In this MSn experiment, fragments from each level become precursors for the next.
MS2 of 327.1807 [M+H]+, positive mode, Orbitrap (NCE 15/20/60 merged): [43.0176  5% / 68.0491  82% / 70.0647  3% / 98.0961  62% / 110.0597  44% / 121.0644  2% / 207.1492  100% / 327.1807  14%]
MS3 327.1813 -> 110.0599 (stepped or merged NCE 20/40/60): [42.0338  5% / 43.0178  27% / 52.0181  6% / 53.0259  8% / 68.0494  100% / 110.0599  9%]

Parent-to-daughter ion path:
C18H23N4O2+ -(C12H15N3O)-> C6H8NO+
{"formula": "C18H22N4O2", "smiles": "Cc1noc(C)c1CN1CCC(COc2cc(C#N)ccn2)CC1"}
